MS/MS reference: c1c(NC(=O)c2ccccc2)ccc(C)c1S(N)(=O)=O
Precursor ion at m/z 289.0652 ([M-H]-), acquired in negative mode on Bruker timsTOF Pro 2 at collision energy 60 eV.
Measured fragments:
MZ:61.9709, intensity:44, annotation:NOS- | MZ:63.9631, intensity:13, annotation:O2S- | MZ:77.9670, intensity:58, annotation:NO2S- | MZ:79.9821, intensity:100, annotation:H2NO2S- | MZ:103.0418, intensity:8 | MZ:104.0507, intensity:41, annotation:C7H6N- | MZ:105.0356, intensity:3, annotation:C7H5O- | MZ:108.0534, intensity:3 | MZ:132.0455, intensity:4, annotation:C8H6NO- | MZ:132.0477, intensity:5 | MZ:147.0584, intensity:9 | MZ:148.0384, intensity:12 | MZ:168.0131, intensity:21, annotation:C7H6NO2S- | MZ:184.0742, intensity:4 | MZ:209.0892, intensity:3 | MZ:211.0195, intensity:3, annotation:C8H7N2O3S-
